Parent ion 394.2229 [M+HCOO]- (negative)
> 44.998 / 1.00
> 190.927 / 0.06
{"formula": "C20H31NO4", "smiles": "CCOc1cc(C(=O)NC2CCCCC2C)cc(OCC)c1OCC", "instrument": "Orbitrap ID-X", "collision_energy": "20% (normalized)"}
